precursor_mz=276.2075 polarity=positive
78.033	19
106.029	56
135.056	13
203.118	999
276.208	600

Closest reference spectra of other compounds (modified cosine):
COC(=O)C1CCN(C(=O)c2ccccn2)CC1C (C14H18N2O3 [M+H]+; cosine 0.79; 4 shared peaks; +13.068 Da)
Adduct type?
[M+H]+
What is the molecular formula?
C16H25N3O
Fragmentation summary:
203.118 C12H15N2O+, 106.029 C6H4NO+
In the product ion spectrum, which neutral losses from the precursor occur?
C4H11N (diethylamine) to 203.118
What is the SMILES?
CCN(CC)CC1CCN(C(=O)c2ccccn2)CC1
Compound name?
diethyl({[1-(pyridine-2-carbonyl)piperidin-4-yl]methyl})amine
Which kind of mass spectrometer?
Bruker timsTOF Pro 2
Which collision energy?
20 eV
CCS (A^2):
160.1
